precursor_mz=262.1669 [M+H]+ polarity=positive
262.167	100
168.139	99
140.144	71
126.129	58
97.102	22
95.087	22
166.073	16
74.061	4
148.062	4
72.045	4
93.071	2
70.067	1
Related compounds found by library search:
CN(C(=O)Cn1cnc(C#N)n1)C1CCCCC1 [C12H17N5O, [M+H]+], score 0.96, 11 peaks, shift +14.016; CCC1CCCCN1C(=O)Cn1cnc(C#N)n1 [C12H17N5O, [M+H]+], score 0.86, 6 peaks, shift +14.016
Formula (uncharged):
C13H19N5O
Which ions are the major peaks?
168.139 C10H18NO+, 166.073 C6H8N5O+, 148.062 C6H6N5+, 140.144 C9H18N+, 126.129 C8H16N+, 97.102 C7H13+, 95.087 C7H11+, 74.061 C3H8NO+
Structure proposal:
N(C)(C(=O)Cn1cnc(C#N)n1)C1CCC(C)CC1
MS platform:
Bruker timsTOF Pro 2
Which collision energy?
stepped 20/40/60 eV
Collision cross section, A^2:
171.9
